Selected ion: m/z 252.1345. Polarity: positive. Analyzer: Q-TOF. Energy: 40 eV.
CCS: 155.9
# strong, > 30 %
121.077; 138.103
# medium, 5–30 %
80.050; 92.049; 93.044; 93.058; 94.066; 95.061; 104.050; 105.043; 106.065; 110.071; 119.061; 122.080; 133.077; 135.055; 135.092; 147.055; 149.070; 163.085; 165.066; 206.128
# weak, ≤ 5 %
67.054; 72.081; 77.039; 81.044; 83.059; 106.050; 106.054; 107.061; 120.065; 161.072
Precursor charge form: [M+H]+. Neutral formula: C12H17N3O3. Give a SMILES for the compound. CCN1C(=O)CCC(C(=O)O)C1c1cnn(C)c1.
